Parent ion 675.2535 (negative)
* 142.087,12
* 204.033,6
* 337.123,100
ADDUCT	[2M-H]-
FORMULA	C16H22N2O4S
SMILES	O=C(O)CCC1CCN(S(=O)(=O)N2CCc3ccccc3C2)C1
INSTRUMENT	Bruker timsTOF Pro 2
COLLISION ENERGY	20/40/60 eV combined
CCS	240.2
